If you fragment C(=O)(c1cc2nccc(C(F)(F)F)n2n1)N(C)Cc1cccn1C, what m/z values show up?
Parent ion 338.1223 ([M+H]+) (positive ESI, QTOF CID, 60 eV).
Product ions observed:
**large [> 30 %]** 94.0656 [C6H8N+]
**medium [5–30 %]** 214.0198, 166.0252, 139.0094, 93.0560, 77.0388 [C6H5+]
**small [≤ 5 %]** 214.0252, 139.0129, 132.0085, 120.0084, 79.0369, 65.0400
Collision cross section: 172.2
